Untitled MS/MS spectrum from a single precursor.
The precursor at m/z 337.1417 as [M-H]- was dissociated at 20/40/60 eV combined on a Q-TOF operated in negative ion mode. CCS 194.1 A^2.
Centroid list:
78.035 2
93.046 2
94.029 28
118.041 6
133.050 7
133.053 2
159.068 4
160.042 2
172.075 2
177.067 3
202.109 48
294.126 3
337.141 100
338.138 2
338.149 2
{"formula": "C17H18N6O2", "smiles": "O=C(COc1cccnc1)N1CCC(Nc2ccc3nccn3n2)C1"}
